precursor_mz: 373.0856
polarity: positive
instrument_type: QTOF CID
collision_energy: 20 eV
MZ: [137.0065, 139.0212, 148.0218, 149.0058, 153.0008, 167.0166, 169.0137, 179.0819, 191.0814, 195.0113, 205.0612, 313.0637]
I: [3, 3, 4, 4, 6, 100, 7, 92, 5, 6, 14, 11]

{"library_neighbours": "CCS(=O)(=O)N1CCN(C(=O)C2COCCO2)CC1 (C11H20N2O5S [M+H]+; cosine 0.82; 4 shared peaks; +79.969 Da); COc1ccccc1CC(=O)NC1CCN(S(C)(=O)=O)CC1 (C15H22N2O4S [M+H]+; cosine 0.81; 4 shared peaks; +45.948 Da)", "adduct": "[M+H]+", "formula": "C18H16N2O5S", "groups": "carboxylic acid; methoxy; thioether; benzene ring", "smiles": "COc1ccc(-c2noc(CSc3ccccc3C(=O)O)n2)cc1OC"}
